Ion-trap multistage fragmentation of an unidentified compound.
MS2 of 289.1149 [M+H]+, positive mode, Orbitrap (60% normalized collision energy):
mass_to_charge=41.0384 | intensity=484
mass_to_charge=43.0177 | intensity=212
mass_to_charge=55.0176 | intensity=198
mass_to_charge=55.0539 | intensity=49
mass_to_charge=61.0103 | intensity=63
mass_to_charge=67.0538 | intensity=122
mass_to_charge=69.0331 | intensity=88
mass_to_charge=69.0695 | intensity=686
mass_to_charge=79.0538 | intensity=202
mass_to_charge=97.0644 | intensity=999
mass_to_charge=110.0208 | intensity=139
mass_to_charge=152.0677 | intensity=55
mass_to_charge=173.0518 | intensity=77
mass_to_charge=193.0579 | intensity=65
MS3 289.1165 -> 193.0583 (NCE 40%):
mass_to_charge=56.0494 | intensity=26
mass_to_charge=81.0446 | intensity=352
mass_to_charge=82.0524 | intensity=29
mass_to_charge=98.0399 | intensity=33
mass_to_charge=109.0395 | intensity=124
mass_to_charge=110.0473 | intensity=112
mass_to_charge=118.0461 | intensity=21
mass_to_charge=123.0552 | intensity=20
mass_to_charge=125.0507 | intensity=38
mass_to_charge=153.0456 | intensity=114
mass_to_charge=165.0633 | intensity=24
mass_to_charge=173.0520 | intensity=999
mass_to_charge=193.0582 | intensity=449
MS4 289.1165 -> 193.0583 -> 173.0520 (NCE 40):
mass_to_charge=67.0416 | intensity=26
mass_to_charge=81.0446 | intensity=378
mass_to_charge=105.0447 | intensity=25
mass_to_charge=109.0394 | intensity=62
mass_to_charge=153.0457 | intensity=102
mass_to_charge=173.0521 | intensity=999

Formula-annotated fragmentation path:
C13H16F3N2O2+ -(C6H8O)-> C7H8F3N2O+ -(FH)-> C7H7F2N2O+
Formula	C13H15F3N2O2
Smiles	CC1(C)CC1C(=O)Nc1cccn(CC(F)(F)F)c1=O
